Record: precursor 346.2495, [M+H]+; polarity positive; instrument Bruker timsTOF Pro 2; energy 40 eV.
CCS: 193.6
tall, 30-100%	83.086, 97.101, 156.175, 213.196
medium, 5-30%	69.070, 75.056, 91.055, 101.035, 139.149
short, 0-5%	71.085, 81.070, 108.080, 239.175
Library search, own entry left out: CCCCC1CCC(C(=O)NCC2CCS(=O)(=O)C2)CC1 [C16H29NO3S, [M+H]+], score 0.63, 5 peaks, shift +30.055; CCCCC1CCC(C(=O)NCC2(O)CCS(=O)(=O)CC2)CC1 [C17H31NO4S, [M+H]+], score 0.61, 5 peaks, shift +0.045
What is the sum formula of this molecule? C20H31N3O2
Compound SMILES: CC(C)CC1(CNC(=O)CNC(=O)NCc2ccccc2)CCCC1
